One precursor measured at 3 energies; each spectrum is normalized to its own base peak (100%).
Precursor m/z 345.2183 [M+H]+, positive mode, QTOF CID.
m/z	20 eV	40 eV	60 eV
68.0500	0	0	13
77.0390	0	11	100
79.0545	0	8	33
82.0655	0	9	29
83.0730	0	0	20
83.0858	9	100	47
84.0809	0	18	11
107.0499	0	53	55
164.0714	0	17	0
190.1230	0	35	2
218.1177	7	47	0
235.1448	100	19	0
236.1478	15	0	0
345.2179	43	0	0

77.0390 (C6H5+) becomes the base peak at high energy, while 235.1448 (C13H19N2O2+) holds that role at low energy.
fragments	235.1448 C13H19N2O2+; 218.1177 C13H16NO2+; 190.1230 C12H16NO+; 164.0714 C9H10NO2+; 107.0499 C7H7O+; 84.0809 C5H10N+; 83.0858 C6H11+; 83.0730 C5H9N+
formula	C20H28N2O3
smiles	O=C(NC1CCN(C(=O)COc2ccccc2)CC1)C1CCCCC1
